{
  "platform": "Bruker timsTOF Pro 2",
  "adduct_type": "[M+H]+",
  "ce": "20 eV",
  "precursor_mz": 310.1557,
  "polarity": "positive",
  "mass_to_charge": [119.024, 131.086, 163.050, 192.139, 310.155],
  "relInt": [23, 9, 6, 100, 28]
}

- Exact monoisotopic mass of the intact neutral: 309.1477
- What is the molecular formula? C18H19N3O2
- Peak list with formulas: 192.139 C12H18NO+, 163.050 C8H7N2O2+, 131.086 C10H11+, 119.024 C6H3N2O+
- Deduced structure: C1C(CCc2ccccc2)OCCN1C(=O)c1c[nH]c(C#N)c1
- Proposed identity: 4-[2-(2-phenylethyl)morpholine-4-carbonyl]-1H-pyrrole-2-carbonitrile
